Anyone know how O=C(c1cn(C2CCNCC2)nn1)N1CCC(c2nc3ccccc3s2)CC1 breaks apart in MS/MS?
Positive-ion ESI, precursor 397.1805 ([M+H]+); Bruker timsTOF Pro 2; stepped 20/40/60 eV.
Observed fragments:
82.066,16 <C5H8N+> | 84.082,43 <C5H10N+> | 95.074,4 <C6H9N+> | 136.022,8 <C7H6NS+> | 151.087,19 |
153.103,3 | 176.053,3 <C10H10NS+> | 202.069,10 <C12H12NS+> | 217.080,14 <C12H13N2S+> | 219.096,54 <C12H15N2S+> |
226.069,2 | 245.074,3 <C13H13N2OS+> | 271.090,7 | 286.102,38 | 314.107,23 <C15H16N5OS+> |
326.132,3 | 369.174,4 | 397.181,100 <C20H25N6OS+>
Ion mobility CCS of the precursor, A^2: 195.2
